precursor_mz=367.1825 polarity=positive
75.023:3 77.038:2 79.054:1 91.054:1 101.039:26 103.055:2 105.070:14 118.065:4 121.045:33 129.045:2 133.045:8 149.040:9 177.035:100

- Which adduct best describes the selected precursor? [M+H]+
- Determine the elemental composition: C22H23FN2O2
- MS2 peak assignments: 177.035 C10H6FO2+, 121.045 C8H6F+, 101.039 C8H5+
- Proposed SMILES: Cc1c(C(=O)NCc2ccccc2CN2CCCC2)oc2ccc(F)cc12
- Name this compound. 5-fluoro-3-methyl-N-({2-[(pyrrolidin-1-yl)methyl]phenyl}methyl)-1-benzofuran-2-carboxamide
- Which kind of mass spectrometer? Bruker timsTOF Pro 2
- Energy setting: 60 eV
- Collision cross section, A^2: 188.9
